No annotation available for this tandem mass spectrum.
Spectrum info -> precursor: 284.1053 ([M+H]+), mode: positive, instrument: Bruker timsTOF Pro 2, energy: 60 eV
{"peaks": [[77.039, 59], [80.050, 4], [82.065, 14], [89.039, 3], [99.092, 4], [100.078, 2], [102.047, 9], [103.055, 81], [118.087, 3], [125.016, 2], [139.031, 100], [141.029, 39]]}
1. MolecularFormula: C14H18ClNO3
2. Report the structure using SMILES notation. Cc1cccc(CC(=O)N2CC(O)CC2CO)c1Cl
3. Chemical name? 2-(2-chloro-3-methylphenyl)-1-[(2S,4R)-4-hydroxy-2-(hydroxymethyl)pyrrolidin-1-yl]ethan-1-one
